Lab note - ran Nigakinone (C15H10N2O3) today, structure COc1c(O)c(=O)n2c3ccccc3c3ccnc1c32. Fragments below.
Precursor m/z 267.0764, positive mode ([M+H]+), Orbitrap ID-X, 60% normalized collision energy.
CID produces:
168.0683 100, 183.0554 27, 252.0532 9
